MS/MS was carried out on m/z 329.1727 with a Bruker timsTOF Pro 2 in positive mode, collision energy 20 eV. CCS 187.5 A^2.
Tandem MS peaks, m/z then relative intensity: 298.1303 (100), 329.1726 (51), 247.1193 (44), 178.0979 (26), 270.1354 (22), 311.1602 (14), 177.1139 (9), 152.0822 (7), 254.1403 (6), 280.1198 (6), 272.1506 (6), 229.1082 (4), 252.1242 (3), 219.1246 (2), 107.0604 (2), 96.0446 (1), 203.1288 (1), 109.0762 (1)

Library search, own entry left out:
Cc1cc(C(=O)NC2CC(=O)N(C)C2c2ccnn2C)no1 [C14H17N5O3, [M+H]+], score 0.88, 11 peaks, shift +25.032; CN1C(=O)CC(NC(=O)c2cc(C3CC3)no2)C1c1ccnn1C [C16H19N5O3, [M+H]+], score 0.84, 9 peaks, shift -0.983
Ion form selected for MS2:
[M+H]+
Candidate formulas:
C8H22ClFN10O (+1.1 ppm), C13H21FN6O3 (-1.5 ppm), C16H20N6O2 (+2.0 ppm), C20H24O4 (-6.2 ppm), C16H22F6 (+8.7 ppm); 45 CHNOPSFCl formulas within 10 ppm
Which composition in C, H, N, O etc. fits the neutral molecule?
C16H20N6O2
Assign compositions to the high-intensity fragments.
311.1602 C16H19N6O+; 298.1303 C15H16N5O2+; 270.1354 C14H16N5O+; 254.1403 C14H16N5+; 247.1193 C12H15N4O2+; 178.0979 C9H12N3O+; 177.1139 C9H13N4+; 152.0822 C7H10N3O+
Suggested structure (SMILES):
Cc1cc(C(=O)NC2CC(=O)N(C)C2c2ccnn2C)nc(C)n1
